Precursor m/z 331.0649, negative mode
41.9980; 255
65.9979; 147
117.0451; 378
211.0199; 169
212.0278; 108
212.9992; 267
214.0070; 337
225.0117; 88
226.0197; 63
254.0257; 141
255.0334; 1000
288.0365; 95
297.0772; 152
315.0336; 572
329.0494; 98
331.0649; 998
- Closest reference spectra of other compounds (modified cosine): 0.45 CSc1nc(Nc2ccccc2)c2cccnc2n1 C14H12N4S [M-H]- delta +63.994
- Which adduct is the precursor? [M-H]-
- Exact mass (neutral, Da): 332.0732
- Which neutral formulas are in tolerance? C18H12N4OS (-3.0 ppm), C12H11F3N4O4 (-3.2 ppm), C9H11F2N8O2P (+3.3 ppm), C10H19ClF2N4S2 (+4.2 ppm); 45 CHNOPSFCl formulas within 5 ppm
- Molecular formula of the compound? C18H12N4OS
- What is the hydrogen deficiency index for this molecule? 15
- Proposed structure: Cc1nn(-c2ccccc2)c2[nH]c(=O)c(C#N)c(-c3cccs3)c12
- MS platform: Orbitrap ID-X
- Collision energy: NCE 60
